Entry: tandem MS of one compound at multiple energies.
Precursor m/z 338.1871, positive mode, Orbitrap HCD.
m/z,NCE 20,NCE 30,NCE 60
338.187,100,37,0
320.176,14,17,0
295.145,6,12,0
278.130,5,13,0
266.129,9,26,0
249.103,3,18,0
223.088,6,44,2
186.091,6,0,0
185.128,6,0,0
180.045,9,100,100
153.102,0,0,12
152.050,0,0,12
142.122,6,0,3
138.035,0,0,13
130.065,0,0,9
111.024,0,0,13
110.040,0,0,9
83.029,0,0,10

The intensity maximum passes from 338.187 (C17H25FN3O3+) at low energy to 180.045 (C9H7FNO2+) at high energy.
Which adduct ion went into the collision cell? [M+H]+. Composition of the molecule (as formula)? C17H24FN3O3. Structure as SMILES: CCC(CO)N1CCN(C(=O)c2cc(NC(C)=O)ccc2F)CC1.
